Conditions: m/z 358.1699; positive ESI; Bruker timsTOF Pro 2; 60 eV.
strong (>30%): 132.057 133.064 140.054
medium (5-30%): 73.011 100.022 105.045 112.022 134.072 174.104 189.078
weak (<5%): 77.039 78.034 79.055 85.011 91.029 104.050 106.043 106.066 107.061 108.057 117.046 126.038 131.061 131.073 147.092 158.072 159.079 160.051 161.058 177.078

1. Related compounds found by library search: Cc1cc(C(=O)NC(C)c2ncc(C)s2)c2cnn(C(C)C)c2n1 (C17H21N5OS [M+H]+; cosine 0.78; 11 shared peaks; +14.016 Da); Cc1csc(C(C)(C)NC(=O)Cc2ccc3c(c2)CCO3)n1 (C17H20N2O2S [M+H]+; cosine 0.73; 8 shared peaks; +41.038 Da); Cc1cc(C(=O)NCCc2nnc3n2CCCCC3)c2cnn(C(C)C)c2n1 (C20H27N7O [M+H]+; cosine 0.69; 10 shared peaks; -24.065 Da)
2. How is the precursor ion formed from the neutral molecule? [M+H]+
3. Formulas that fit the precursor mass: C18H23N5OS (+0.8 ppm), C13H27NO10 (-2.4 ppm), C14H29ClFN3O2S (-7.5 ppm); 52 CHNOPSFCl formulas within 10 ppm
4. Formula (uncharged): C18H23N5OS
5. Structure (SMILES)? Cc1cc(C(=O)NCC(C)c2ncc(C)s2)c2cnn(C(C)C)c2n1
6. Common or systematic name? 6-methyl-N-[2-(5-methyl-1,3-thiazol-2-yl)propyl]-1-(propan-2-yl)-1H-pyrazolo[3,4-b]pyridine-4-carboxamide
